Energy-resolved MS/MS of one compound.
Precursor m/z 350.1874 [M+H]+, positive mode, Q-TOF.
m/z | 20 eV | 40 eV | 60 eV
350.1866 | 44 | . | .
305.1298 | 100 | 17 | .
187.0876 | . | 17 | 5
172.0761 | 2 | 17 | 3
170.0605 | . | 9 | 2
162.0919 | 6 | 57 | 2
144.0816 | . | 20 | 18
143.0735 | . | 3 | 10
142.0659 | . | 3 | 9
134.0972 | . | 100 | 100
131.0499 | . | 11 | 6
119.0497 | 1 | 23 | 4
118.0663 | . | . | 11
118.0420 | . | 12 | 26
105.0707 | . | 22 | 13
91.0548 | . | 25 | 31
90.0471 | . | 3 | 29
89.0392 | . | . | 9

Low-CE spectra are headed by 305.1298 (C19H17N2O2+); high-CE spectra are headed by 134.0972 (C9H12N+).
1. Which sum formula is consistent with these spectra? C21H23N3O2
2. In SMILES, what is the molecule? CN(C)C(=O)c1ccc(CNC(=O)c2cccc(N3CC=CC3)c2)cc1
3. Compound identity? 3-(2,5-dihydro-1H-pyrrol-1-yl)-N-{[4-(dimethylcarbamoyl)phenyl]methyl}benzamide
